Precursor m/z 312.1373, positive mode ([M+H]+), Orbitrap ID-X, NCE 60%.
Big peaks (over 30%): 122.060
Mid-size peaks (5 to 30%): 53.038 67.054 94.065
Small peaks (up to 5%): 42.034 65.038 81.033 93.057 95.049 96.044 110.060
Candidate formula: C14H21N3O3S
Putative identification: 1-(CYCLOPROPANESULFONYL)-4-[(6-METHOXYPYRIDIN-3-YL)METHYL]PIPERAZINE
Candidate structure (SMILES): COc1ccc(CN2CCN(S(=O)(=O)C3CC3)CC2)cn1
